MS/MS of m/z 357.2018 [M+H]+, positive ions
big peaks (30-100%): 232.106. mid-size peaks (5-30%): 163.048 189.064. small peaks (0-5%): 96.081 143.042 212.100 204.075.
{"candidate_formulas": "C11H29N6O5P (+2.3 ppm), C16H23F3N6 (+2.5 ppm), C10H28N8O4S (-2.5 ppm), C15H27F3N2O4 (+6.3 ppm); 46 CHNOPSFCl formulas within 10 ppm", "formula": "C16H23F3N6", "fragments": "232.106 C10H13F3N3+, 189.064 C8H8F3N2+, 163.048 C6H6F3N2+, 96.081 C6H10N+", "groups": "tertiary amine, piperidine, imidazole, trifluoromethyl", "smiles": "CC(C)Cn1ncnc1CN1CCCC(c2ncc(C(F)(F)F)[nH]2)C1", "instrument": "Bruker timsTOF Pro 2", "collision_energy": "40 eV", "ccs": "179.8"}
